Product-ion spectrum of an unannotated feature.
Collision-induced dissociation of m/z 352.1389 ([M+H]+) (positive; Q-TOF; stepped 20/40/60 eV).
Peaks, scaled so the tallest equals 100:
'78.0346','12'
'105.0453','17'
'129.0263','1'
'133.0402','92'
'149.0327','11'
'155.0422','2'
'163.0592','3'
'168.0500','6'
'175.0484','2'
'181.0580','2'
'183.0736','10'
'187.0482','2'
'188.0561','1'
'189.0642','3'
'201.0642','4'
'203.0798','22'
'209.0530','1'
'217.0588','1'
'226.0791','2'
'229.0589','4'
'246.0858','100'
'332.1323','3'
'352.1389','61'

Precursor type [M+H]+; M(neutral) = 352.1389 - 1.0073 = 351.1316 Da.
Mass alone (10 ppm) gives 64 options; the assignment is C16H16F3N5O, error +2.6 ppm, RDBE 10.
Interpreting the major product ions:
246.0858 C10H11F3N3O+, loss of C6H6N2
203.0798 C9H10F3N2+, loss of C7H7N3O
149.0327 C5H4F3N2+, loss of C11H13N3O
133.0402 C7H5N2O+, loss of C9H12F3N3
105.0453 C6H5N2+, loss of C10H12F3N3O
Portions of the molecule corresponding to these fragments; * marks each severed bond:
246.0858 *C(=O)N1CCCC(c2ncc(C(F)(F)F)[nH]2)C1
203.0798 *CCCC(C*)c1ncc(C(F)(F)F)[nH]1
149.0327 *C(*)c1ncc(C(F)(F)F)[nH]1
133.0402 *C(=O)c1cc(C#N)cn1C
Final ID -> Cn1cc(C#N)cc1C(=O)N1CCCC(c2ncc(C(F)(F)F)[nH]2)C1 | C16H16F3N5O
